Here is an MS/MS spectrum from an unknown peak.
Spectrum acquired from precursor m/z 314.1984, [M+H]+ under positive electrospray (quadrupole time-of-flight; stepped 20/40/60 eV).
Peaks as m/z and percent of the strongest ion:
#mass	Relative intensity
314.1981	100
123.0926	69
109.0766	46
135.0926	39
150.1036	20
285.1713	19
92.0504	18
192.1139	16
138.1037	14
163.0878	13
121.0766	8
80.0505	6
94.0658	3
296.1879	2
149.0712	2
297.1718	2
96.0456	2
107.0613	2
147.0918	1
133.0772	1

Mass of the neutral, [M+H]+ basis: 314.1984 - 1.0073 = 313.1911 Da
Formula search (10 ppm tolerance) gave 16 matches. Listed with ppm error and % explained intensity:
C14H24FN5O2 -0.9 ppm, 100%
C15H28N3O2P -2.5 ppm, 93%
C17H23N5O +2.8 ppm, 100%
Fragment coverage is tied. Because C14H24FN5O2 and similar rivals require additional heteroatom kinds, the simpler C17H23N5O is chosen (+2.8 ppm; RDBE 9).
Consistent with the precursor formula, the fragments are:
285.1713 C16H21N4O+, loss of CH3N
192.1139 C10H14N3O+, loss of C7H10N2
163.0878 C9H11N2O+, loss of C8H13N3
150.1036 C8H12N3+, loss of C9H12N2O
138.1037 C7H12N3+, loss of C10H12N2O
135.0926 C8H11N2+, loss of C9H13N3O
123.0926 C7H11N2+, loss of C10H13N3O
109.0766 C6H9N2+, loss of C11H15N3O
92.0504 C6H6N+, loss of C11H18N4O
Fragment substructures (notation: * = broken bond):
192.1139 *C(=O)C1CNCC1c1cnn(C)c1C
163.0878 *C(*)C(=O)N(C)Cc1ccccn1
138.1037 *NCC(*)c1cnn(C)c1C
123.0926 *N(C)Cc1ccccn1
Correct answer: Cc1c(C2CNCC2C(=O)N(C)Cc2ccccn2)cnn1C with formula C17H23N5O
The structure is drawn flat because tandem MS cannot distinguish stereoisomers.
